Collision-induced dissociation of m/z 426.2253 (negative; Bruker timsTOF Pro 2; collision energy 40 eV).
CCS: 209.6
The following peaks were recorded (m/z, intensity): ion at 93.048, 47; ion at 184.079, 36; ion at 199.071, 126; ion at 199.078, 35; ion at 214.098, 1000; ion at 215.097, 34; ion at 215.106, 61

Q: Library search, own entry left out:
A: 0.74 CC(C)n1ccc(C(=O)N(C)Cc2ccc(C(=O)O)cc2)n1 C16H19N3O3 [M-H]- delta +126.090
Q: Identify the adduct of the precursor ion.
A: [M+HCOO]-
Q: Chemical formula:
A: C20H27N7O
Q: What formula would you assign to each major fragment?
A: 214.098 C12H12N3O-
Q: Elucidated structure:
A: Cc1nc2c(c(C)nn2C)c(C)c1CC(=O)N1CCCC(Cn2ccnn2)C1
